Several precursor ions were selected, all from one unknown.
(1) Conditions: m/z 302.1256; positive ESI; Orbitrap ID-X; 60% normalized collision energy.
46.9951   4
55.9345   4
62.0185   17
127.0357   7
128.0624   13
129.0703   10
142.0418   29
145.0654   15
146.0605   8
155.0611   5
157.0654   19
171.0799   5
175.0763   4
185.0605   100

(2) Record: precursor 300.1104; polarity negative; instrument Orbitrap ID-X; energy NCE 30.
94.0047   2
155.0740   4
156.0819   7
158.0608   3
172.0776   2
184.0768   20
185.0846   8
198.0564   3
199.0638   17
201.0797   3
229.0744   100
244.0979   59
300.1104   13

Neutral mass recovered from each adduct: 301.1183 from 302.1256 as [M+H]+; 301.1177 from 300.1104 as [M-H]-.
{"formula": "C14H15N5O3", "fragments": "from the [M+H]+ precursor, 185.0605 C12H9O2+; 175.0763 C11H11O2+; 157.0654 C11H9O+; 129.0703 C10H9+; 128.0624 C10H8+", "smiles": "COC(=O)C1=C(C)Nc2nnnn2C1c1cccc(OC)c1"}
